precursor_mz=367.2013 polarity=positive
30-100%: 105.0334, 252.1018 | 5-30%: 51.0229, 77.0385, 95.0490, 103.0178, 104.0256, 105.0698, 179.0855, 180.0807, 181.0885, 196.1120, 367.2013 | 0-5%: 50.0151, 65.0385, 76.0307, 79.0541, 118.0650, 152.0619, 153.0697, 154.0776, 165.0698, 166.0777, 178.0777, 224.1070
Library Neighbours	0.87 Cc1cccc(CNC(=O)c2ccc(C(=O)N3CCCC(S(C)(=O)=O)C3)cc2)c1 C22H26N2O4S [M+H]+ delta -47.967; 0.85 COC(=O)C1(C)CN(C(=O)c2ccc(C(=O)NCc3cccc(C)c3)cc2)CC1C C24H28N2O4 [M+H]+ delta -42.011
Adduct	[M+H]+
Candidate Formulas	C22H26N2O3 (-0.9 ppm), C17H27ClN6O (+1.5 ppm), C15H23FN8O2 (+3.3 ppm), C17H29F3N2OS (-3.4 ppm), C15H31FN4OS2 (+4.6 ppm); 23 CHNOPSFCl formulas within 5 ppm
Formula	C22H26N2O3
Fragments	252.1018 C16H14NO2+, 181.0885 C13H11N+, 180.0807 C13H10N+, 105.0698 C8H9+, 105.0334 C7H5O+, 104.0256 C7H4O+, 95.0490 C6H7O+, 51.0229 C4H3+
Smiles	O=C(NCc1cccc(C)c1)c1ccc(C(=O)N2CCC(COC)C2)cc1
Name	4-[3-(methoxymethyl)pyrrolidine-1-carbonyl]-N-[(3-methylphenyl)methyl]benzamide
Instrument	Orbitrap ID-X, MSn scans merged into one pseudo-MS2
Collision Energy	stepped or merged NCE 20/30/40/60
